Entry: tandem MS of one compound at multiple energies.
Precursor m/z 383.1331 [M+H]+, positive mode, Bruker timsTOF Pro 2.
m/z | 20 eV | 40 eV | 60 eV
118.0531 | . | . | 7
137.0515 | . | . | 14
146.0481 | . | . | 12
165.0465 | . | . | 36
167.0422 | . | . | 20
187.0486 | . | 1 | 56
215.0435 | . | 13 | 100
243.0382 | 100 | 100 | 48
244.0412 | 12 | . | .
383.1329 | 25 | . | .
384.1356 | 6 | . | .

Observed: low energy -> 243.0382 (C10H6F3N2O2+) base peak; high energy -> 215.0435 (C9H6F3N2O+) base peak.
For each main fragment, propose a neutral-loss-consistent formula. 243.0382 C10H6F3N2O2+, 215.0435 C9H6F3N2O+, 187.0486 C8H6F3N2+
Empirical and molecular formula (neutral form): C17H17F3N4O3
Top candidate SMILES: O=C(c1ccc2c(c1)[nH]c(=O)n2CC(F)(F)F)N1CCN2C(=O)CCC2C1
